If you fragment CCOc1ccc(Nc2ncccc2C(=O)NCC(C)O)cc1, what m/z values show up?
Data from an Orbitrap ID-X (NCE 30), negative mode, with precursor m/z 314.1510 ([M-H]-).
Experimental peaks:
137.035:34 184.064:12 241.085:7 285.112:100 314.151:12
